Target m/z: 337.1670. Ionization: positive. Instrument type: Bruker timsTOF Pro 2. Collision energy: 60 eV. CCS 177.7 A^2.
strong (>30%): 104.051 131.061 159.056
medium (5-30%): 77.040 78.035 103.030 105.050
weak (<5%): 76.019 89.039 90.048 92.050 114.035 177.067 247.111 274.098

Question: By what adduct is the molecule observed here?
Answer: [M+H]+
Question: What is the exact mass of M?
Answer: 336.1586
Question: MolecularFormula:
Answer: C19H20N4O2
Question: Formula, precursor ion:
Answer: C19H21N4O2+
Question: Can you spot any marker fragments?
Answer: 77.040 = phenyl
Question: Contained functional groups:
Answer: amide; benzene ring; pyridine; imidazole
Question: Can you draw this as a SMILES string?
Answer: Cc1cccc2nc(C(=O)Nc3ccc(CC(=O)N(C)C)cc3)cn12
